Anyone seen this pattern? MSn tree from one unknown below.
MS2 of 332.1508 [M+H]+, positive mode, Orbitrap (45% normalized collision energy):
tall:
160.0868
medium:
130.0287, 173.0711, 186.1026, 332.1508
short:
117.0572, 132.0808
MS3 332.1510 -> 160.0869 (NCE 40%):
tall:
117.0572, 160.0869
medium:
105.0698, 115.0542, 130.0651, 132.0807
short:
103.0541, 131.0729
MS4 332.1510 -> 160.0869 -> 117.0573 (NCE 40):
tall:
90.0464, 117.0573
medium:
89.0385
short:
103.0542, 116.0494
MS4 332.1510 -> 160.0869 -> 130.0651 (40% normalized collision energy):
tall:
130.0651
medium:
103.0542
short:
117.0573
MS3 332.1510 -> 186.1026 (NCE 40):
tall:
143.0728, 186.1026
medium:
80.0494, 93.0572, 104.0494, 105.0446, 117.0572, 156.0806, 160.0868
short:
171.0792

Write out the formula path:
C19H18N5O+ -(C10H8N2O)-> C9H10N3+ -(CH3N2)-> C8H7N+
C19H18N5O+ -(C10H8N2O)-> C9H10N3+ -(H2N2)-> C9H8N+
C19H18N5O+ -(C8H6N2O)-> C11H12N3+
Formula: C19H17N5O
Smiles: Cc1cc(-c2ccncc2)nn1CCNC(=O)c1cccc(C#N)c1
